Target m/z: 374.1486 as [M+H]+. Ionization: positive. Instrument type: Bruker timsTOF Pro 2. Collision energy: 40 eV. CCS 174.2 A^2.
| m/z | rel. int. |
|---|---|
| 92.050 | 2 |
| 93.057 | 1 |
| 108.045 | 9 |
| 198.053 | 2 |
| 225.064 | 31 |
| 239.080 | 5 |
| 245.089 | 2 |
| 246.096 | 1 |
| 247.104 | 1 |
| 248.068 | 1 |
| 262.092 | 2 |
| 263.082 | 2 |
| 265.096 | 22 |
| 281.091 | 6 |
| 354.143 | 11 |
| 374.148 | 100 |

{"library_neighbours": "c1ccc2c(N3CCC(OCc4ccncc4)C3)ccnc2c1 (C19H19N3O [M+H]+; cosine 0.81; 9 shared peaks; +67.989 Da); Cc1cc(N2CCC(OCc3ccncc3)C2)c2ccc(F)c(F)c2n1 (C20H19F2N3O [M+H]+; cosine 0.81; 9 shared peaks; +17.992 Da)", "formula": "C20H18F3N3O", "smiles": "FC(F)(F)c1ccc2c(N3CCC(OCc4ccncc4)C3)ccnc2c1"}
